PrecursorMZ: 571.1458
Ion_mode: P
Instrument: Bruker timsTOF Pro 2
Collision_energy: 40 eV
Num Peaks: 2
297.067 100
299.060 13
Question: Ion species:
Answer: [2M+Na]+
Question: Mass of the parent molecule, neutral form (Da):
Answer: 274.0776
Question: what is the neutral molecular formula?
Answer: C14H14N2O2S
